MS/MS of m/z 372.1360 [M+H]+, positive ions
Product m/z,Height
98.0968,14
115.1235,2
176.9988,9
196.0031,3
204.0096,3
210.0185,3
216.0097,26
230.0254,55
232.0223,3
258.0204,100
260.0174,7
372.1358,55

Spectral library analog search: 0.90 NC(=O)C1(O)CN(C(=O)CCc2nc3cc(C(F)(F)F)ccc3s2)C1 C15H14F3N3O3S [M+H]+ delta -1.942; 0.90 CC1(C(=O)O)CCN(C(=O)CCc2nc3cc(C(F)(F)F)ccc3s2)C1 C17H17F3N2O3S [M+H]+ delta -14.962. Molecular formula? C17H20F3N3OS. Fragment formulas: 258.0204 C11H7F3NOS+, 230.0254 C10H7F3NS+, 216.0097 C9H5F3NS+. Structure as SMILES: C1CN(C(=O)CCc2nc3cc(C(F)(F)F)ccc3s2)C(C)CC1N. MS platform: Bruker timsTOF Pro 2. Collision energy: stepped 20/40/60 eV. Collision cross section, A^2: 187.1.
